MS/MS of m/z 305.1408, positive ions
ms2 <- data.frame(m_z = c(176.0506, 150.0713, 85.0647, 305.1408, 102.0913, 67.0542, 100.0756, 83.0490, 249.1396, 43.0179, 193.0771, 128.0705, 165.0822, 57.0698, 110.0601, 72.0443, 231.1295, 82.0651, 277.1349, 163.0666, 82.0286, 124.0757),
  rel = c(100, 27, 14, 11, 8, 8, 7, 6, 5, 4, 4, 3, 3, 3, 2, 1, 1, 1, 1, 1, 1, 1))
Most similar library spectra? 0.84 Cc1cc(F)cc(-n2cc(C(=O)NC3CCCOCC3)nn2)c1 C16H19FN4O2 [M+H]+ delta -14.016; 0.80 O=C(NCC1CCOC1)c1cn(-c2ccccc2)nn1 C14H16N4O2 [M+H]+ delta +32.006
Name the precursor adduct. [M+H]+
MONOISOTOPIC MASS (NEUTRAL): 304.1336
Molecular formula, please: C15H17FN4O2
Composition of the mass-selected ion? C15H18FN4O2+
Any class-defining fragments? 57.0698 = butyl cation
Q: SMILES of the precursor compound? Cc1cc(F)ccc1-n1cc(C(=O)NCC2CCCO2)nn1
Instrument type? Orbitrap ID-X
Energy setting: 20% (normalized)
